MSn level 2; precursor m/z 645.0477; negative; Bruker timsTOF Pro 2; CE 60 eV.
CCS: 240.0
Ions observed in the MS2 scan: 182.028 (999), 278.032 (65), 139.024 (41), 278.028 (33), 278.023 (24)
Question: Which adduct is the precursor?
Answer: [2M-H]-
Question: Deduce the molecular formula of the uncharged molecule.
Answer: C14H13NO4S2
Question: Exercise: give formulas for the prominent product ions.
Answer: 278.032 C13H12NO2S2-; 182.028 C8H8NO2S-
Question: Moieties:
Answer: carboxylic acid, amide, thiophene
Question: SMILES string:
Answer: O=C(O)c1ccc(CNC(=O)c2cc3c(s2)CCOC3)s1
